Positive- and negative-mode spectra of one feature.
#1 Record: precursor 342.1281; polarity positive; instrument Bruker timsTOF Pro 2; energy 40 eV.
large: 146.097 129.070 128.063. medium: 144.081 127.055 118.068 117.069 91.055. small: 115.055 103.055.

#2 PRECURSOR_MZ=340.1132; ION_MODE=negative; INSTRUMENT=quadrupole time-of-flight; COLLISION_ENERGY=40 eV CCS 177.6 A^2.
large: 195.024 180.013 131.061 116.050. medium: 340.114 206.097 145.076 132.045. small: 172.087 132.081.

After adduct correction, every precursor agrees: 341.1208 from 342.1281 as [M+H]+, 341.1205 from 340.1132 as [M-H]-.
{"formula": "C18H19N3O2S", "fragments": "from the [M+H]+ precursor, 146.097 C10H12N+, 129.070 C10H9+, 128.063 C10H8+, 117.069 C9H9+, 91.055 C7H7+", "smiles": "Cc1cccc(S(=O)(=O)NC2CNCC2c2ccccc2)c1C#N"}
